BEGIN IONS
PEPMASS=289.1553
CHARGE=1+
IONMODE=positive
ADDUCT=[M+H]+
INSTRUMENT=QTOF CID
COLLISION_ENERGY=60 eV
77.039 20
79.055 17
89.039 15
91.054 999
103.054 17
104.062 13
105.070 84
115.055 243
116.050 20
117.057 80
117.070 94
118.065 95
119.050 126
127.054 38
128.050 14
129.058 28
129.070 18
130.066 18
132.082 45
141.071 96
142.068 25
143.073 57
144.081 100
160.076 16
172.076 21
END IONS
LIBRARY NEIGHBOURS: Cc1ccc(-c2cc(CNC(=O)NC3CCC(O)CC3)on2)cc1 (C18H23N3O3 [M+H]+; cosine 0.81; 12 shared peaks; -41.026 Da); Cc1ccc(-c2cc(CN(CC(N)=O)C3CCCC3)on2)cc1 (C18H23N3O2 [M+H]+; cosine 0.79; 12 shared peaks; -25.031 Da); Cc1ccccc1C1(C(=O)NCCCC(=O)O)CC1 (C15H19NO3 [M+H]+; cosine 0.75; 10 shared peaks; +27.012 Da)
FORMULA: C16H20N2O3
PRECURSOR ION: C16H21N2O3+
FRAGMENTS: 144.081 C10H10N+, 143.073 C10H9N+, 132.082 C9H10N+, 118.065 C8H8N+, 117.057 C8H7N+, 91.054 C7H7+
NAME: 3-methyl-3-({[3-(4-methylphenyl)-1,2-oxazol-5-yl]methyl}amino)butanoic acid
SMILES: Cc1ccc(-c2cc(CNC(C)(C)CC(=O)O)on2)cc1
